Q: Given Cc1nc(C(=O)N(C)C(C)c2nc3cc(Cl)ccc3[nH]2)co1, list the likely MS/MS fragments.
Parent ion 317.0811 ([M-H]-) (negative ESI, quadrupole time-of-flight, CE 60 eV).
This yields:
82.030 21 C4H4NO-
88.020 3
96.034 5
109.004 9
114.021 2 C7H2N2-
115.030 2 C7H3N2-
124.028 11
141.046 100 C9H5N2-
151.007 3 C7H4ClN2-
176.001 3
177.023 62 C9H6ClN2-
CCS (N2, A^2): 178.2
